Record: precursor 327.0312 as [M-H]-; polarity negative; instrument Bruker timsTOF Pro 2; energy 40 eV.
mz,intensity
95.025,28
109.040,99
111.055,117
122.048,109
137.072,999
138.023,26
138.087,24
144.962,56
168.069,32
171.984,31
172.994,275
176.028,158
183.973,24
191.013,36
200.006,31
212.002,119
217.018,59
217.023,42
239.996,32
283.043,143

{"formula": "C14H14Cl2N2O3", "smiles": "c1(Cl)ccc(C(C)N(C)Cc2nc(C(=O)O)co2)cc1Cl"}
